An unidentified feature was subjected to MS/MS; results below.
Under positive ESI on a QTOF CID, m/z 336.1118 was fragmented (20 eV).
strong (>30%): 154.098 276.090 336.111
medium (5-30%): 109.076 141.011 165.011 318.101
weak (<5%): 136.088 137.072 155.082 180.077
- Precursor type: [M+H]+
- What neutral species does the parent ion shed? C2H4O2 (acetic acid) to 276.090
- Determine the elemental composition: C16H18ClN3O3
- Known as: 3-(2-chlorophenyl)-3-[2-(3,5-dimethyl-1H-pyrazol-1-yl)acetamido]propanoic acid
- Proposed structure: Cc1cc(C)n(CC(=O)NC(CC(=O)O)c2ccccc2Cl)n1
